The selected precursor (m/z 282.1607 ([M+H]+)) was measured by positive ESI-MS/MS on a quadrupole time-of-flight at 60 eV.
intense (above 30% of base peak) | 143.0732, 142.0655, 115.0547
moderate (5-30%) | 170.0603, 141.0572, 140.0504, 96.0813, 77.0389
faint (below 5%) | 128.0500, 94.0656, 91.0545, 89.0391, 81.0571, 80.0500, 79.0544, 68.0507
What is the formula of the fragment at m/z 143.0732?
C10H9N+
Which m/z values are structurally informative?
77.0389 = phenyl
Determine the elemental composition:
C17H19N3O
Resolved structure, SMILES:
NC12CCC1CN(C(=O)Cc1cncc3ccccc13)C2
